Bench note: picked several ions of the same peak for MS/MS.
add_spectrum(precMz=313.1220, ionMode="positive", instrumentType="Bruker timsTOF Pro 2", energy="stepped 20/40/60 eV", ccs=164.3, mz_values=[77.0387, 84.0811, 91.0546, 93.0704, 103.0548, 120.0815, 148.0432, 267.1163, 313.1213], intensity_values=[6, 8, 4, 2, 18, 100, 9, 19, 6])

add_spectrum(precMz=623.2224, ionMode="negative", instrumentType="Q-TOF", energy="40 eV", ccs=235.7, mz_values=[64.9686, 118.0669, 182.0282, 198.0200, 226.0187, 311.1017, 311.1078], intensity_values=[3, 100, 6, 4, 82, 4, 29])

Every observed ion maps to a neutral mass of 312.1147 from 313.1220 as [M+H]+, 312.1148 from 623.2224 as [2M-H]-.
1. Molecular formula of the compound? C14H20N2O4S
2. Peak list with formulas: from the [2M-H]- precursor, 226.0187 C9H8NO4S-; 182.0282 C8H8NO2S-; 118.0669 C8H8N-
3. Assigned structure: CC1CCCN1S(=O)(=O)NC(Cc1ccccc1)C(=O)O
